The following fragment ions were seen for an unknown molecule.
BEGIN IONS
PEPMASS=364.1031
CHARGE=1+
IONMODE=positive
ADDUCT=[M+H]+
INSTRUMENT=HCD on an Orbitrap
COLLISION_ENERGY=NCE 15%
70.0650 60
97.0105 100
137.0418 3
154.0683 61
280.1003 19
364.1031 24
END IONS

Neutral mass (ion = [M+H]+): 364.1031 - 1.0073 = 363.0958 Da.
Taking C18H21NO3S2 from the 52 candidates at 5 ppm (-1.3 ppm error, RDBE 9).
How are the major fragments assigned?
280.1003 C14H18NO3S+, loss of C4H4S
154.0683 C8H12NS+, loss of C10H10O3S
97.0105 C5H5S+, loss of C13H17NO3S
70.0650 C4H8N+, loss of C14H14O3S2
Structure: CS(=O)(=O)c1ccc(CCC(=O)N(Cc2ccsc2)C2CC2)cc1 (C18H21NO3S2).
